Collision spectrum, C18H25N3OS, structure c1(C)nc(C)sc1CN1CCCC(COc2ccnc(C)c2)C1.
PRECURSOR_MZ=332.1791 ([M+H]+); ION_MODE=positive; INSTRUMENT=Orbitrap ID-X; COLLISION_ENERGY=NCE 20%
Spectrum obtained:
98.0960 90 C6H12N+
126.0368 214 C6H8NS+
207.1491 40 C12H19N2O+
223.1263 999 C12H19N2S+
332.1790 33 C18H26N3OS+
